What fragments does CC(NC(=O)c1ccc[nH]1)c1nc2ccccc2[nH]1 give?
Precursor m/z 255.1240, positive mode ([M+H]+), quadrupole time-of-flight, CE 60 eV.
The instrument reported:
[65.039, 243]
[66.034, 84] (C4H4N+)
[77.039, 49] (C6H5+)
[92.050, 999]
[94.029, 329] (C5H4NO+)
[118.066, 33]
[119.061, 418] (C7H7N2+)
[145.077, 808] (C9H9N2+)
Ion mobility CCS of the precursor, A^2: 160.1
